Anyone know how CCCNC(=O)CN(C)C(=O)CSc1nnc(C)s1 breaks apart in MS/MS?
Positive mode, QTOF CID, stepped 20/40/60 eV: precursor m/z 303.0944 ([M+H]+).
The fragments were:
strong (>30%): 172.984 [C5H5N2OS2+]
medium (5-30%): 129.103 [C6H13N2O+] 131.119 [C6H15N2O+]
CCS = 158.7
